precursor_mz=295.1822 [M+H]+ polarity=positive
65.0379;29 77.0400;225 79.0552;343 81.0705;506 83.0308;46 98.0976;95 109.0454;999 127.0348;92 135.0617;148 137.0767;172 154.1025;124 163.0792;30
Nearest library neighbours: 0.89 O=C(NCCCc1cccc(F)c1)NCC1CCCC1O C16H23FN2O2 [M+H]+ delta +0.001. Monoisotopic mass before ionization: 294.1744. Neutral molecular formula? C16H23FN2O2. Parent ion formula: C16H24FN2O2+. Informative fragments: 109.0454 = fluorobenzyl. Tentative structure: O=C(NCCCc1cccc(F)c1)NCCC1(O)CCC1. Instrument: Bruker timsTOF Pro 2. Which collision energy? 40 eV. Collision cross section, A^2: 252.1.
